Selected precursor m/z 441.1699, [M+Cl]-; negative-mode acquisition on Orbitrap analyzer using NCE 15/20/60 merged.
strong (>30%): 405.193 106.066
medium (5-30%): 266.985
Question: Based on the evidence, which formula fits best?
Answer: C23H26N4O3
Question: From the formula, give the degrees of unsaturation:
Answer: 13
Question: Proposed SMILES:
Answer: O=C(Nc1ccc(C(=O)N2CCCC2)cc1)C(=O)N1CCN(c2ccccc2)CC1
